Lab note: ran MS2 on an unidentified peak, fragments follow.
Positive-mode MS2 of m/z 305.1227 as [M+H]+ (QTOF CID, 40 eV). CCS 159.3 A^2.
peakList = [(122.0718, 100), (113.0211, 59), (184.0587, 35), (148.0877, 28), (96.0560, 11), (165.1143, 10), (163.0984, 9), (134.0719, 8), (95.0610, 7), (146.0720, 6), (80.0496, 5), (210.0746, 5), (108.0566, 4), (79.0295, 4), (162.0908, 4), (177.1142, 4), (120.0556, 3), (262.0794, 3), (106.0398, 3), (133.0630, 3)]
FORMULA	C12H15F3N4O2
SMILES	O=C(COCC(F)(F)F)N1CCN(c2ncccn2)CC1
